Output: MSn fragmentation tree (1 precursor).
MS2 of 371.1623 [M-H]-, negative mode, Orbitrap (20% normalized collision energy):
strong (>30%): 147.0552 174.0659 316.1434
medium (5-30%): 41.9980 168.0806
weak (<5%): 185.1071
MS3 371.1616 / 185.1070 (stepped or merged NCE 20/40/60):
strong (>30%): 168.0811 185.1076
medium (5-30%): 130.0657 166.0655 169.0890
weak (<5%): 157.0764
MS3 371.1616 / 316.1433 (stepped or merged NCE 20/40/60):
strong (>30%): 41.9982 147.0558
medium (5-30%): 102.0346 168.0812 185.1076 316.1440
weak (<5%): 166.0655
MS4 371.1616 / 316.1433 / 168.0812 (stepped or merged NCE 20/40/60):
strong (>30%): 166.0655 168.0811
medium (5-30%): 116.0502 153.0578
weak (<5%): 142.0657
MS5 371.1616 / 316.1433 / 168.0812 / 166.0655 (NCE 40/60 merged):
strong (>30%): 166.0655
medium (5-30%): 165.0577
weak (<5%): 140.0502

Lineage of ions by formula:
C21H19N6O-, minus C9H6N4O gives C12H13N2-
{"formula": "C21H20N6O", "smiles": "O=C(NC1CCCc2c1[nH]c1ccccc21)C(c1ccccc1)n1cnnn1"}
